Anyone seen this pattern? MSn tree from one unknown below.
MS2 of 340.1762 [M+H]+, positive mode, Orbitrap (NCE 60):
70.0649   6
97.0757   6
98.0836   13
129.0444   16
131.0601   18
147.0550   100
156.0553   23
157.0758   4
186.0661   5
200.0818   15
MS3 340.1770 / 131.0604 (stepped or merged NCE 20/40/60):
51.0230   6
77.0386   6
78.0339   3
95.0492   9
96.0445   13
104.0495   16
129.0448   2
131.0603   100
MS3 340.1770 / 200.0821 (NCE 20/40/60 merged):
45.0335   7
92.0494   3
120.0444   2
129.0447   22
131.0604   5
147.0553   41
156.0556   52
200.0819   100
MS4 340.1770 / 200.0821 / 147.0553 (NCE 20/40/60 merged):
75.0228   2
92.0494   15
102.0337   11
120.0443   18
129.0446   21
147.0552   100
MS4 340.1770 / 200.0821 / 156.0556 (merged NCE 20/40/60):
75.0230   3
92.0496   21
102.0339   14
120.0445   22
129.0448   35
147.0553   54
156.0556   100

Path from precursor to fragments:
C18H22N5O2+, minus C10H15N3O2 gives C8H7N2+
C18H22N5O2+, minus C7H12N2O gives C11H10N3O+, minus C3H3N gives C8H7N2O+
C18H22N5O2+, minus C7H12N2O gives C11H10N3O+, minus C2H4O gives C9H6N3+
formula: C18H21N5O2
name: 2-[4-(1,7-naphthyridine-8-carbonyl)piperazin-1-yl]-N-(prop-2-en-1-yl)acetamide
smiles: C=CCNC(=O)CN1CCN(C(=O)c2nccc3cccnc23)CC1
